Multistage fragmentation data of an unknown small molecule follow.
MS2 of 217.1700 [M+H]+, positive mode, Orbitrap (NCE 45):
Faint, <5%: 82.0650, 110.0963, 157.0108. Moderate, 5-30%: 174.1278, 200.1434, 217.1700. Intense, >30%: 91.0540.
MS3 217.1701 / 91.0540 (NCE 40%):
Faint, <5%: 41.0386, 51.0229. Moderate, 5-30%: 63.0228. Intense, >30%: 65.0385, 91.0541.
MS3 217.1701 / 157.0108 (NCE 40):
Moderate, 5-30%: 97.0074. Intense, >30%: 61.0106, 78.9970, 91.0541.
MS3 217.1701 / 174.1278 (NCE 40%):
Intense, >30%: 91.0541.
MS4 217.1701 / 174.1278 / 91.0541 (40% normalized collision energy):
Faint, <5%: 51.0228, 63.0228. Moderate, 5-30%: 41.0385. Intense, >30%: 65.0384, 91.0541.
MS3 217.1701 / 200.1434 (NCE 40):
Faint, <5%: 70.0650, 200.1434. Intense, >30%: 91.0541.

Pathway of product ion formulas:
C14H21N2+, minus C7H14N2 gives C7H7+
C14H21N2+, minus C2H5N gives C12H16N+, minus C5H9N gives C7H7+
C14H21N2+, minus H3N gives C14H18N+
What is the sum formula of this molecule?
C14H20N2
Proposed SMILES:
c1ccccc1CN1C2CCC1CC(N)C2
